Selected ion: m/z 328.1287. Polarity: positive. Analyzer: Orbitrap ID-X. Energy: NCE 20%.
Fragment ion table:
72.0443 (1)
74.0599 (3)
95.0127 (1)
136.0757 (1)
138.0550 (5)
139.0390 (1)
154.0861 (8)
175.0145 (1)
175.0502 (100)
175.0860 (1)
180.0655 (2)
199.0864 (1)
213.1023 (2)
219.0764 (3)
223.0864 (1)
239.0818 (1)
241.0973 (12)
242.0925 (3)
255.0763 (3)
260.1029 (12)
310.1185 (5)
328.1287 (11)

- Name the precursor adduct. [M+H]+
- What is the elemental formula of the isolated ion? C17H18N3O4+
- Any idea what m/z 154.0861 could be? C8H12NO2+
- Molecular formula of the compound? C17H17N3O4
- Please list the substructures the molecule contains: amide; benzene ring; morpholine; furan; imidazole
- Best-matching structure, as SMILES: Cn1c(=O)[nH]c2ccc(C(=O)N3CCOC(c4ccco4)C3)cc21
